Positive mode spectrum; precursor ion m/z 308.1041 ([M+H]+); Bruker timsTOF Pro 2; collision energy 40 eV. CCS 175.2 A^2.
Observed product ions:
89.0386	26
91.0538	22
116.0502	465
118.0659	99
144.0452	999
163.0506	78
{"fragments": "163.0506 C8H7N2O2+; 144.0452 C9H6NO+; 118.0659 C8H8N+; 116.0502 C8H6N+", "formula": "C17H13N3O3", "rdbe": "13", "smiles": "Cn1c(=O)oc2cc(NC(=O)c3ccc4cc[nH]c4c3)ccc21"}
